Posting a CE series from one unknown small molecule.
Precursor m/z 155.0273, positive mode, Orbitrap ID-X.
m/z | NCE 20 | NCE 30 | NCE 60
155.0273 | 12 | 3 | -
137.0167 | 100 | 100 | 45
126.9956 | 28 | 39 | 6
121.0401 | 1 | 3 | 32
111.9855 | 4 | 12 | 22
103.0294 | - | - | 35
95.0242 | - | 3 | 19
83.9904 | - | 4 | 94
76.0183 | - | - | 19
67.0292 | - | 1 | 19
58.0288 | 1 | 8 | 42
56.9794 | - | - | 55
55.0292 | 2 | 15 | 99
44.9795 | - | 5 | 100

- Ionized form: [M+H-H2O]+
- What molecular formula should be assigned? C6H8N2O2S
- What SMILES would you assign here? CCNc1scnc1C(=O)O
